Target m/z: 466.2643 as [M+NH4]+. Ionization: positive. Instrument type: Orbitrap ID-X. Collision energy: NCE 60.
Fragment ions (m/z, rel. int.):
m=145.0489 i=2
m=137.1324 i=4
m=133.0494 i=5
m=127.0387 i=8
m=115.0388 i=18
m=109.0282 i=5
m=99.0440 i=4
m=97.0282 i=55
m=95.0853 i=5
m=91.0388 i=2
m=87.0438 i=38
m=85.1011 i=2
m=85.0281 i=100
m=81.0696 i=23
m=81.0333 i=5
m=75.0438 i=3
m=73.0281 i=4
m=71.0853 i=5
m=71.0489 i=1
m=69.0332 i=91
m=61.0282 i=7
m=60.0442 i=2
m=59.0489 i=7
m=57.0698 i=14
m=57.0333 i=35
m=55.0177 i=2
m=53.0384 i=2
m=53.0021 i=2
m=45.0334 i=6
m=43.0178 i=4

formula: C21H36O10
smiles: CC1(C)C2CCC(COC3OC(COC4OCC(O)(CO)C4O)C(O)C(O)C3O)C1C2
